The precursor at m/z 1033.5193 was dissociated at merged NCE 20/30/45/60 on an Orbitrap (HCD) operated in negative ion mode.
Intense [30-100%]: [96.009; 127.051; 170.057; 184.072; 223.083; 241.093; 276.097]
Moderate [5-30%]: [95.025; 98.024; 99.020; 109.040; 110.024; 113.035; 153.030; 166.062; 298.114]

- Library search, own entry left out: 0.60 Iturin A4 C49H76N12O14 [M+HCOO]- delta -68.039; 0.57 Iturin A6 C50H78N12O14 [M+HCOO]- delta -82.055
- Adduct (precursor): [M-H]-
- Uncharged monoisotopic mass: 1034.5284
- Which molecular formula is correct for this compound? C47H74N10O16
- What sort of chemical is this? Peptidomimetics / Hybrid peptides
- Substructures: carboxylic acid, amide, lactam, phenol, alcohol, benzene ring, long alkyl chain
- What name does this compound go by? Bacillomycin Lc 2
- Proposed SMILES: c1cc(O)ccc1CC1NC(=O)C(CC(N)=O)NC(=O)CC(CCCCCCCCCC(C)C)NC(=O)C(C(C)O)NC(=O)C(CO)NC(=O)C(CCC(=O)O)NC(=O)C(CO)NC(=O)C(CC(N)=O)NC1=O
- Source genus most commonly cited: Bacillus
